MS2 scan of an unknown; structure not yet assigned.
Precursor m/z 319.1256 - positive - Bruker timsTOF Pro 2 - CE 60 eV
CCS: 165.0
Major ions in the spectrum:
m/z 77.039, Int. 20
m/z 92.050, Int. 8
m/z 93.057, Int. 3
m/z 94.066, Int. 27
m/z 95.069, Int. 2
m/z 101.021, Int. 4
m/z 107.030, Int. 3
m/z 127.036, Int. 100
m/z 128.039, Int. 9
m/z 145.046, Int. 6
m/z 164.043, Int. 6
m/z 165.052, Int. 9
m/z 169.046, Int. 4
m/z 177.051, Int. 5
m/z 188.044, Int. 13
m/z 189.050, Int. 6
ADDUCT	[M+H]+
FORMULA	C17H16F2N2O2
RDBE	10
GROUPS	amide, benzene ring, aryl fluoride
SMILES	NC(=O)c1cccc(NC(=O)CCCc2ccc(F)c(F)c2)c1
NAME	3-[4-(3,4-difluorophenyl)butanamido]benzamide
